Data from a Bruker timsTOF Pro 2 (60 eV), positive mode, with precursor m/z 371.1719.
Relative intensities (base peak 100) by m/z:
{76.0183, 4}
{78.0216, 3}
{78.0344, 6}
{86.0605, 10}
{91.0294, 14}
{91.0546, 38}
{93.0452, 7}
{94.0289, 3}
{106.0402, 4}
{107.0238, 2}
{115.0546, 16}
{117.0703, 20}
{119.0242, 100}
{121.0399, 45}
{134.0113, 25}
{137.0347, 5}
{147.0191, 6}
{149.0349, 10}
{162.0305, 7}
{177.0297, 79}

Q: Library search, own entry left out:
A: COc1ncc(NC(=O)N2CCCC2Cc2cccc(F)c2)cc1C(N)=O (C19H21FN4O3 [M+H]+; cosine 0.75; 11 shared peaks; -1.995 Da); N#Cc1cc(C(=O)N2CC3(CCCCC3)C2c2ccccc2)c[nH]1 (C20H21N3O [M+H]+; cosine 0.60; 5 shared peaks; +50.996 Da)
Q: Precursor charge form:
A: [M+H]+
Q: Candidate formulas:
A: C10H24FN8O4P (+1.1 ppm), C18H30Cl2F2O (+1.2 ppm), C19H22N4O4 (+1.4 ppm), C16H29ClF2N2OS (-3.0 ppm); 78 CHNOPSFCl formulas within 10 ppm
Q: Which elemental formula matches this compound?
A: C19H22N4O4
Q: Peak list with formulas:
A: 177.0297 C8H5N2O3+; 134.0113 C6H2N2O2+; 121.0399 C6H5N2O+; 119.0242 C6H3N2O+; 91.0546 C7H7+
Q: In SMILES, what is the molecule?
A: COc1ncc(NC(=O)N2CCOCC2Cc2ccccc2)cc1C(N)=O
